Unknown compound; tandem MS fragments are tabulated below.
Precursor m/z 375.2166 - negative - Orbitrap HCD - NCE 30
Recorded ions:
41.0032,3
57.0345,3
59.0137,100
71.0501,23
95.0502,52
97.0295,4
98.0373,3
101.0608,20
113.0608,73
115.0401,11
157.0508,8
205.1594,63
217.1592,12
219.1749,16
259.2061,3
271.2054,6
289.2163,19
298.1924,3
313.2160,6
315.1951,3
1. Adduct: [M-H]-
2. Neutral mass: 376.2250
3. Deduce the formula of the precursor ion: C22H31O5-
4. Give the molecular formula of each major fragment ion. 289.2163 C19H29O2-; 219.1749 C15H23O-; 205.1594 C14H21O-; 113.0608 C6H9O2-; 101.0608 C5H9O2-; 95.0502 C6H7O-; 71.0501 C4H7O-; 59.0137 C2H3O2-
5. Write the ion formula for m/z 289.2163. C19H29O2-
6. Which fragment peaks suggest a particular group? 59.0137 = acetate or sugar cross-ring ion
7. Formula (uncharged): C22H32O5
8. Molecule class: Prenol lipids / Diterpenoids
9. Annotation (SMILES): CC(=O)OCC(=CC(=O)O)CCC1C(C)=CC(=O)C2C(C)(C)CCCC12C
10. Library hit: 16-Acetoxy-6-oxo-7,13-labdadien-15-oic acid
11. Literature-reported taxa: Acritopappus confertus
